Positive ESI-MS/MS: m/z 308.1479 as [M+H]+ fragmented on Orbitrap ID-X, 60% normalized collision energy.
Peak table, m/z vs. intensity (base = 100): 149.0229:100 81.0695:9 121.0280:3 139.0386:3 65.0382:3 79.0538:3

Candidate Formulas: C9H18FN7O4 (+0.6 ppm), C11H22ClN5O3 (-1.6 ppm), C12H17N7O3 (+4.4 ppm), C16H21NO5 (-4.4 ppm), C12H17F4N5 (-4.5 ppm); 13 CHNOPSFCl formulas within 5 ppm
Formula: C16H21NO5
Fragments: 149.0229 C8H5O3+; 139.0386 C7H7O3+; 121.0280 C7H5O2+; 81.0695 C6H9+
Smiles: O=C(NCC1(OCCO)CCCC1)c1ccc2c(c1)OCO2
